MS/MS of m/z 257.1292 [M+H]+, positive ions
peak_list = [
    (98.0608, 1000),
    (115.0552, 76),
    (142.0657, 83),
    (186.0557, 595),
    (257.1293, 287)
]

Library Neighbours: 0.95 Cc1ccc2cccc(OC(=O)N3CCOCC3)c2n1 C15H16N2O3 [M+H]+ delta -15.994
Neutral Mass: 256.1212
Formula: C15H16N2O2
Fragments: 186.0557 C11H8NO2+, 142.0657 C10H8N+, 98.0608 C5H8NO+
Smiles: c12cccc(OC(=O)N3CCCC3)c1nc(C)cc2
Instrument: Bruker timsTOF Pro 2
Collision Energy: 20/40/60 eV combined
Ccs: 155.9
